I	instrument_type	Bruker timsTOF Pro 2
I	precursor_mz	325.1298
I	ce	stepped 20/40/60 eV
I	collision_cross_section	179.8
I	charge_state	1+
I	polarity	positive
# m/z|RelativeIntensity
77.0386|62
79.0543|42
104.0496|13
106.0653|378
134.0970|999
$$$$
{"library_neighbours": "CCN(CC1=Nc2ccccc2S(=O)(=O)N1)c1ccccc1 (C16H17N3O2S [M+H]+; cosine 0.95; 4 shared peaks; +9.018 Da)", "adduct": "[M+H]+", "candidate_formulas": "C11H21ClF4N2O2 (-0.8 ppm), C17H16N4O3 (+0.9 ppm), C10H16N10OS (-1.2 ppm), C16H20O7 (+5.0 ppm), C12H22FN2O5P (-7.8 ppm); 52 CHNOPSFCl formulas within 10 ppm", "formula": "C17H16N4O3", "fragments": "134.0970 C9H12N+; 106.0653 C7H8N+; 79.0543 C6H7+; 77.0386 C6H5+", "diagnostic_ions": "77.0386 = phenyl", "rdbe": "12", "groups": "aniline nitrogen; nitro; benzene ring", "smiles": "CCN(Cc1nc(-c2cccc([N+](=O)[O-])c2)no1)c1ccccc1", "name": "N-ethyl-N-{[3-(3-nitrophenyl)-1,2,4-oxadiazol-5-yl]methyl}aniline"}
